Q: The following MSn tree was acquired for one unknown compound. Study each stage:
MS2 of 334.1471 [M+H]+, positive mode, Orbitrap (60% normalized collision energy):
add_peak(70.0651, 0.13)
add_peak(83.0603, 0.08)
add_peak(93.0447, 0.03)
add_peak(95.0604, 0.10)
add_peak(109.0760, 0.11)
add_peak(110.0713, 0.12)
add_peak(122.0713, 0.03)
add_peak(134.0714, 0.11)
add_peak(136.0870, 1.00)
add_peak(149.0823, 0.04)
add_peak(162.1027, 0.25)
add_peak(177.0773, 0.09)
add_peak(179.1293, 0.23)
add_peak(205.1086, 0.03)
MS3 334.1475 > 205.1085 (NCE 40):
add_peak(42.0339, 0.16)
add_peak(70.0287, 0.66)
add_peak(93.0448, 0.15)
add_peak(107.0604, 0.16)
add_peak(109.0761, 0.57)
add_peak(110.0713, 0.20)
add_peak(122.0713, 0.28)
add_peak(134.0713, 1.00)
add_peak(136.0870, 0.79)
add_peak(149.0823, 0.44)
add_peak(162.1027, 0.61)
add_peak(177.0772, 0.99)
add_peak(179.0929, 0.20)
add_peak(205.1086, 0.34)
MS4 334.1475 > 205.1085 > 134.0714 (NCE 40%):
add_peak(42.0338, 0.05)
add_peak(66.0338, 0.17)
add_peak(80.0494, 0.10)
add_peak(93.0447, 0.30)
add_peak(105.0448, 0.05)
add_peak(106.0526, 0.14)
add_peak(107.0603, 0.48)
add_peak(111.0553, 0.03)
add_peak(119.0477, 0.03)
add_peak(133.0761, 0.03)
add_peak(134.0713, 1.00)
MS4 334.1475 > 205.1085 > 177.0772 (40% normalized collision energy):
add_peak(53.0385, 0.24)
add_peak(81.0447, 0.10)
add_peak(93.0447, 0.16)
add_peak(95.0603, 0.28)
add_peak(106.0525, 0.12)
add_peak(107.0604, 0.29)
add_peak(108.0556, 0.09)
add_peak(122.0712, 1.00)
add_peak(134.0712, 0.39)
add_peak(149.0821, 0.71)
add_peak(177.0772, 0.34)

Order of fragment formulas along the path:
C16H18F2N5O+ -(C6H5F2N)-> C10H13N4O+ -(C3H5NO)-> C7H8N3+
C16H18F2N5O+ -(C6H5F2N)-> C10H13N4O+ -(C2H4)-> C8H9N4O+
1. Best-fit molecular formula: C16H17F2N5O
2. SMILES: Cc1ccc(N2CCN(C(=O)Nc3cc(F)cc(F)c3)CC2)nn1
